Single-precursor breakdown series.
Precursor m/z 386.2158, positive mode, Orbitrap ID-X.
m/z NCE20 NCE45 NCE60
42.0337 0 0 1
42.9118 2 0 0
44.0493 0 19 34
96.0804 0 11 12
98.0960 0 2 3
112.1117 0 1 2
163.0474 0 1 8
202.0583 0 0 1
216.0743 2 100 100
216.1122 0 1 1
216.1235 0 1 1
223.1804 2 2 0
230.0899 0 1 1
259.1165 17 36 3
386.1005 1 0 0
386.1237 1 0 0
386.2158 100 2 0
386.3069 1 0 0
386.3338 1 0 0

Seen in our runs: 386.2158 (C18H27F3N5O+) tops the low-energy scan, 216.0743 (C9H9F3N3+) tops the high-energy scan.
{"adduct": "[M+H]+", "fragments": "259.1165 C11H14F3N4+, 216.0743 C9H9F3N3+, 96.0804 C6H10N+, 44.0493 C2H6N+", "formula": "C18H26F3N5O", "smiles": "O=C(CN1CCC(Nc2cc(C(F)(F)F)ncn2)CC1)N1CCCCCC1"}
